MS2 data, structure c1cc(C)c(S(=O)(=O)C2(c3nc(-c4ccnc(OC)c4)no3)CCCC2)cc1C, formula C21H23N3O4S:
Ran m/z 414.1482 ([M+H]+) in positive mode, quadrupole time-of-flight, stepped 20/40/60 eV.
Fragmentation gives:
Dominant (> 30 %): m/z 245.1165	217.0853	135.0558 [C7H7N2O+]	244.1087 [C13H14N3O2+]
Intermediate (5–30 %): m/z 414.1488 [C21H24N3O4S+]	151.0509
Minor (≤ 5 %): m/z 109.0525 [C6H7NO+]	149.0594
Ion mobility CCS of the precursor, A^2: 202.7
